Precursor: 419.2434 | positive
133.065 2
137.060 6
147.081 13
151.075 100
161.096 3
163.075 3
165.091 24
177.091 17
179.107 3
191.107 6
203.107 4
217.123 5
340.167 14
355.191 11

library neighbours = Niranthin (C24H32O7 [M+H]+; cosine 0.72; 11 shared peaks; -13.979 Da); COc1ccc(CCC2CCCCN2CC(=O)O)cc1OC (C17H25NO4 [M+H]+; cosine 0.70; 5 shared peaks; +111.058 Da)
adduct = [M+H]+
formula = C24H34O6
np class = Shikimates and Phenylpropanoids; Lignans; Dibenzylbutane lignans
name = Phyllanthin
smiles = COCC(Cc1ccc(OC)c(OC)c1)C(COC)Cc1ccc(OC)c(OC)c1
reported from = Phyllanthus niruri, Phyllanthus amarus, Phyllanthus urinaria and 1 more
instrument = Orbitrap ID-X
collision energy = 20% (normalized)
